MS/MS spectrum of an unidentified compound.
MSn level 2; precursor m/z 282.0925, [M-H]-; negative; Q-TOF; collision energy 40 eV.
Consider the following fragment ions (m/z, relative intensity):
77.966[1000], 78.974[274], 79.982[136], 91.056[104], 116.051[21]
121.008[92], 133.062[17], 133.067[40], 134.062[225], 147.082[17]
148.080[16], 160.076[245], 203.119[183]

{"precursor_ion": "C12H16N3O3S-", "formula": "C12H17N3O3S", "rdbe": "6", "smiles": "Cc1cccc(C(=O)N2CCN(S(N)(=O)=O)CC2)c1"}
